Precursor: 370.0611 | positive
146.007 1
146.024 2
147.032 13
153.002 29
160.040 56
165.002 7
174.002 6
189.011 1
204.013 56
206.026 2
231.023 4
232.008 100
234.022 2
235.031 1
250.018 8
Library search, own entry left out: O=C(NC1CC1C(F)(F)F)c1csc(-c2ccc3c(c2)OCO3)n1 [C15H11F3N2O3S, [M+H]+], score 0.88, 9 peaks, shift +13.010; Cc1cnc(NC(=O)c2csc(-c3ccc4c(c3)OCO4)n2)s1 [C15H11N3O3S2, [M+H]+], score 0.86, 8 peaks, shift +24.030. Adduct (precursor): [M+H]+. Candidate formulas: C16H11N5O4S (+1.8 ppm), C14H13FN3O6P (+3.3 ppm), C13H9F2N5O6 (+4.7 ppm), C18H9F2N3O4 (-6.2 ppm); 149 CHNOPSFCl formulas within 10 ppm. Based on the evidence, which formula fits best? C16H11N5O4S. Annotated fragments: 204.013 C10H6NO2S+; 174.002 C9H4NOS+. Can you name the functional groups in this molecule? benzene ring; thiazole. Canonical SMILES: c12cc(-c3nc(-c4nc(Cc5noc(C)n5)no4)cs3)ccc1OCO2. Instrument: Bruker timsTOF Pro 2. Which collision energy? 40 eV. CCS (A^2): 186.4.
